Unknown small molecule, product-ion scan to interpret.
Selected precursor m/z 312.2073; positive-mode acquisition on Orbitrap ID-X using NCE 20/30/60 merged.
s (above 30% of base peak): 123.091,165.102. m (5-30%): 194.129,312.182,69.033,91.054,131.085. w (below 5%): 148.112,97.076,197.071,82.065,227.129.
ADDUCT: [M+H]+
NEUTRAL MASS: 311.1998
PRECURSOR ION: C19H26N3O+
FRAGMENTS: 194.129 C10H16N3O+; 165.102 C9H13N2O+; 148.112 C10H14N+; 131.085 C10H11+; 123.091 C7H11N2+; 97.076 C5H9N2+; 91.054 C7H7+; 69.033 C4H5O+
DIAGNOSTIC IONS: 91.054 = benzyl/tropylium
FORMULA: C19H25N3O
RDBE: 9
GROUPS: amide, benzene ring, pyrazole
SMILES: Cc1n[nH]c(C)c1C(C)CC(=O)N1CC(C)C1c1ccccc1
